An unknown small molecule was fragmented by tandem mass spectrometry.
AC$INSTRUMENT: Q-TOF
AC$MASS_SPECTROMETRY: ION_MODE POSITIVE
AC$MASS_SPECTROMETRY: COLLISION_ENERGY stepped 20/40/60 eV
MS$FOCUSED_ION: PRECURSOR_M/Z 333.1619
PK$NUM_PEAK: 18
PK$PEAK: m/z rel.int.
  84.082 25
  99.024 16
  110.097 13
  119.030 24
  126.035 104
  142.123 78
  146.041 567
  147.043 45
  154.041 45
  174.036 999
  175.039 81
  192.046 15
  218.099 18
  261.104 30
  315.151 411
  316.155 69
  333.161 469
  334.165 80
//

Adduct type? [M+H]+
Molecular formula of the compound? C18H21FN2O3
Structure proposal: CC1(C)CN(C(=O)c2cc(F)cc3cccnc23)CC(COC)O1
Known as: 6-fluoro-8-[6-(methoxymethyl)-2,2-dimethylmorpholine-4-carbonyl]quinoline
